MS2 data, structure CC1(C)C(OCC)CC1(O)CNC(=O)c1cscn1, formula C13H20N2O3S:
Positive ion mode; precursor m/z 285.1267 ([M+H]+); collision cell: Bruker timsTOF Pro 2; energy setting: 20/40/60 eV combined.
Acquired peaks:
77.039: 0.060
83.990: 0.148
91.054: 0.036
93.070: 0.110
94.068: 0.039
108.081: 0.058
109.089: 0.031
111.081: 0.105
111.985: 1.000
129.012: 0.080
141.012: 0.030
167.028: 0.122
179.028: 0.027
221.075: 0.496
Ion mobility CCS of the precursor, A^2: 162.2
